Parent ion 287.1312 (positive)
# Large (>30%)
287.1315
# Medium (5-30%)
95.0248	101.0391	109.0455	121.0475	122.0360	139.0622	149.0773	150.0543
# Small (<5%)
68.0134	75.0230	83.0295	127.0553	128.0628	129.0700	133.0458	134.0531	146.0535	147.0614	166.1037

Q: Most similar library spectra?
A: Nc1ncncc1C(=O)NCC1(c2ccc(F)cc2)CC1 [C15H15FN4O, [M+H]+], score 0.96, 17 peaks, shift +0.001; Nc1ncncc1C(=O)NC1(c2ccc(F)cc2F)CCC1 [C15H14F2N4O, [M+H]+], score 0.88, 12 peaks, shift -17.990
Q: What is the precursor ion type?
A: [M+H]+
Q: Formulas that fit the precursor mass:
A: C13H20FN2O2P (-2.5 ppm), C9H23ClN4O2S (+3.1 ppm), C15H15FN4O (+3.3 ppm); 32 CHNOPSFCl formulas within 10 ppm
Q: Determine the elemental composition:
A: C15H15FN4O
Q: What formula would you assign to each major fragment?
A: 149.0773 C10H10F+, 139.0622 C5H7N4O+, 122.0360 C5H4N3O+, 121.0475 C8H6F+, 109.0455 C7H6F+
Q: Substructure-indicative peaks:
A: 109.0455 = fluorobenzyl
Q: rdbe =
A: 10
Q: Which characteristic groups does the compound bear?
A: amide, benzene ring, pyrimidine, aryl fluoride
Q: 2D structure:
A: Nc1ncncc1C(=O)NCC1(c2cccc(F)c2)CC1
Q: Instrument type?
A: Bruker timsTOF Pro 2
Q: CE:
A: stepped 20/40/60 eV
Q: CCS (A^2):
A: 168.3
